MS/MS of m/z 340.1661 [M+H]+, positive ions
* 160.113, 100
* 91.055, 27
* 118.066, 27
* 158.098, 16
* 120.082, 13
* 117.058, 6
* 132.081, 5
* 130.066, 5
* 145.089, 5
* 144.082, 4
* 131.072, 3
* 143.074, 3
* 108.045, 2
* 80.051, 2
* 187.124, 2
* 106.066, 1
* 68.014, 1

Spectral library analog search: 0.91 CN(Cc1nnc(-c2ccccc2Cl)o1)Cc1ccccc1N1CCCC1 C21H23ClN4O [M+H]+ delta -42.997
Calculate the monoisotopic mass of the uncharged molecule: 339.1583
Formulas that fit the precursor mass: C19H21N3O3 (+1.6 ppm), C7H21F4N9S (+3.4 ppm), C10H26N7O2PS (-5.3 ppm); 44 CHNOPSFCl formulas within 10 ppm
From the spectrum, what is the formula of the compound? C19H21N3O3
Which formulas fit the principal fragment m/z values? 160.113 C11H14N+; 158.098 C11H12N+; 132.081 C9H10N+; 130.066 C9H8N+; 120.082 C8H10N+; 118.066 C8H8N+; 117.058 C8H7N+; 91.055 C7H7+
Canonical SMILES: Cc1ccc(N2CCCC(NC(=O)c3conc3C3CC3)C2=O)cc1
Which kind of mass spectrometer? Bruker timsTOF Pro 2
Which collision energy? 60 eV
Collision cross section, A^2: 183.0
